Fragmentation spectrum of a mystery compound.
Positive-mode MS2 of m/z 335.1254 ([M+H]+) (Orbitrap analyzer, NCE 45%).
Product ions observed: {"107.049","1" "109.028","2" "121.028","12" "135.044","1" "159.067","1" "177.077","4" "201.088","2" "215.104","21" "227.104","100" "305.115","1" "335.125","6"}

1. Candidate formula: C17H14N6O2
2. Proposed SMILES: Cn1nccc1-c1ccnc2nc(C3COc4ccccc4O3)nn12
3. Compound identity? 2-(2,3-dihydro-1,4-benzodioxin-2-yl)-7-(1-methyl-1H-pyrazol-5-yl)[1,2,4]triazolo[1,5-a]pyrimidine
